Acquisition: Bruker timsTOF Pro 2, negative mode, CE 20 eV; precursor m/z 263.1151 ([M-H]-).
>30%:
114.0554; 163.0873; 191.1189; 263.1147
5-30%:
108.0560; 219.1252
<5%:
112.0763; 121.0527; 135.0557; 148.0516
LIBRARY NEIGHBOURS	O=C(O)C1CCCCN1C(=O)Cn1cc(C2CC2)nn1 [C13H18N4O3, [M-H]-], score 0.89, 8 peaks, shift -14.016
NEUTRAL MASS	264.1222
FORMULA	C12H16N4O3
SMILES	O=C(O)C1CCCN1C(=O)Cn1cc(C2CC2)nn1
NAME	1-[2-(4-cyclopropyl-1H-1,2,3-triazol-1-yl)acetyl]pyrrolidine-2-carboxylic acid
